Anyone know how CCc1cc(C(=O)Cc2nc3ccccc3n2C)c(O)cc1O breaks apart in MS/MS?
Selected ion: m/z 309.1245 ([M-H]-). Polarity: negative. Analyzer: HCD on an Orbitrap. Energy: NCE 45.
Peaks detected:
m/z, Relative intensity, ion
117.0461, 0.021, C7H5N2-
119.0504, 0.726, C8H7O-
137.0610, 0.491, C8H9O2-
143.0616, 0.037, C9H7N2-
145.0773, 0.050, C9H9N2-
163.0403, 1.000, C9H7O3-
164.0479, 0.022, C9H8O3-
171.0566, 0.171, C10H7N2O-
309.1250, 0.115, C18H17N2O3-
